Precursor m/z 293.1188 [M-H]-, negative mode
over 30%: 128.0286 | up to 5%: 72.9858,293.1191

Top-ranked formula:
C12H18N6OS
Fragment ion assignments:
128.0286 C4H6N3S-
Groups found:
urea; pyrazole
Assigned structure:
CCc1nnc(NC(=O)Nc2c(C)nn(CC)c2C)s1
Compound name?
3-(5-ethyl-1,3,4-thiadiazol-2-yl)-1-(1-ethyl-3,5-dimethyl-1H-pyrazol-4-yl)urea
Instrument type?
Bruker timsTOF Pro 2
Collision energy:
20/40/60 eV combined
Collision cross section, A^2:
274.8
